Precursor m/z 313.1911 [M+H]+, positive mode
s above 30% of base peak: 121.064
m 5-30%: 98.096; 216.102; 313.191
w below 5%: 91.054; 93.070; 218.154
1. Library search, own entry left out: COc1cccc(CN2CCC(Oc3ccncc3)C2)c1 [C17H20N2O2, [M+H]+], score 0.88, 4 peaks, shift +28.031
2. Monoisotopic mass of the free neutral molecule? 312.1838
3. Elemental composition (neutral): C19H24N2O2
4. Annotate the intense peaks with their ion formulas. 216.102 C13H14NO2+; 121.064 C8H9O+; 98.096 C6H12N+; 93.070 C7H9+
5. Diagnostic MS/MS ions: 91.054 = benzyl/tropylium
6. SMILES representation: COc1ccccc1CN1CCCC(COc2ccncc2)C1
7. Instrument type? Orbitrap ID-X
8. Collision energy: NCE 30%
